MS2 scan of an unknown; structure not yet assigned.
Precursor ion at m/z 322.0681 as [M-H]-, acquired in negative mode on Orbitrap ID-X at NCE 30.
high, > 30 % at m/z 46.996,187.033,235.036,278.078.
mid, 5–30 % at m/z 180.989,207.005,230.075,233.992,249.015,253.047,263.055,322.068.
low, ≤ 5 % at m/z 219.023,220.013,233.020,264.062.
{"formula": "C14H17N3O2S2", "smiles": "CSc1nc(N(C)CC(=O)O)c2c3c(sc2n1)CCCC3"}
